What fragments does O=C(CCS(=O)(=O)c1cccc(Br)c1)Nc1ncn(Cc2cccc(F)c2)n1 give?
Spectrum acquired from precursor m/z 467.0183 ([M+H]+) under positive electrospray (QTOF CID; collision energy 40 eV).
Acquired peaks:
| Peak m/z | Rel. Int. | assignment |
| :--- | :--- | :--- |
| 109.0455 | 96 | C7H6F+ |
| 158.9448 | 2 |  |
| 174.9205 | 5 | C5H4BrS+ |
| 193.0894 | 97 |  |
| 202.9166 | 100 | C6H4BrOS+ |
| 229.0891 | 12 |  |
| 247.0993 | 28 | C12H12FN4O+ |
